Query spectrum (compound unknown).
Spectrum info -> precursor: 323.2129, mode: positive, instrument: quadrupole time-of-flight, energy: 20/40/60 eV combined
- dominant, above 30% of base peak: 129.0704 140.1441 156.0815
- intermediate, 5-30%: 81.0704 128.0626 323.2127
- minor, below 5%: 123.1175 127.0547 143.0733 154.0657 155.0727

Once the [M+H]+ adduct is accounted for, M = 323.2129 - 1.0073 = 322.2056 Da.
Accurate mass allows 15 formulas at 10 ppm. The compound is C21H26N2O (+3.4 ppm, 10 rings plus double bonds).
What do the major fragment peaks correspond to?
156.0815 C11H10N+, loss of C10H17NO
140.1441 C9H18N+, loss of C12H9NO
129.0704 C10H9+, loss of C11H18N2O
128.0626 C10H8+, loss of C11H19N2O
127.0547 C10H7+, loss of C11H20N2O
81.0704 C6H9+, loss of C15H18N2O
For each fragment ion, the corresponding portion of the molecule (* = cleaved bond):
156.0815 *CNc1cccc2ccccc12
140.1441 *N1CCCC2CCCCC21
129.0704 *c1cccc2ccccc12
128.0626 *c1cccc2ccccc12
Which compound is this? 1-(decahydroquinolin-1-yl)-2-[(naphthalen-1-yl)amino]ethan-1-one, C21H26N2O, SMILES O=C(CNc1cccc2ccccc12)N1CCCC2CCCCC21.
